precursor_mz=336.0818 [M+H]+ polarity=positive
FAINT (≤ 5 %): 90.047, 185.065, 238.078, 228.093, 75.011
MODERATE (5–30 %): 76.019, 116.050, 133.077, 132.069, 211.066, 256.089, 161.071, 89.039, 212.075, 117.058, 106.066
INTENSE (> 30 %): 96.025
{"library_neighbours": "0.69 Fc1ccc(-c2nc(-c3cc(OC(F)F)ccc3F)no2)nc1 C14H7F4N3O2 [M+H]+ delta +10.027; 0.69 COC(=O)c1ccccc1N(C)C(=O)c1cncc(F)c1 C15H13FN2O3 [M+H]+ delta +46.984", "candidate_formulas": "C16H18NO3PS (+0.1 ppm), C15H14FN3O3S (+1.6 ppm), C10H18ClN7S2 (-2.5 ppm), C13H18ClNO7 (-7.9 ppm); 88 CHNOPSFCl formulas within 10 ppm", "formula": "C15H14FN3O3S", "smiles": "CS(=O)(=O)N1CCc2c(NC(=O)c3ccc(F)cn3)cccc21", "name": "5-fluoro-N-(1-methanesulfonyl-2,3-dihydro-1H-indol-4-yl)pyridine-2-carboxamide", "instrument": "Bruker timsTOF Pro 2", "collision_energy": "60 eV", "ccs": "167.2"}
